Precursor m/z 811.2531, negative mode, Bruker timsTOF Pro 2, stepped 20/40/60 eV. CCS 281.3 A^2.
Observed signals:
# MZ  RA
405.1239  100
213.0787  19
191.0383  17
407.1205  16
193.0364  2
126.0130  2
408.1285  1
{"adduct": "[2M-H]-", "formula": "C21H19ClN6O", "precursor_ion": "C42H37Cl2N12O2-", "fragments": "405.1239 C21H18ClN6O-, 213.0787 C11H9N4O-, 191.0383 C10H8ClN2-", "rdbe": "15", "smiles": "Cc1nc(-c2ccc(C)c(NC(=O)c3cnn(-c4cccc(Cl)c4)c3C)c2)n[nH]1"}
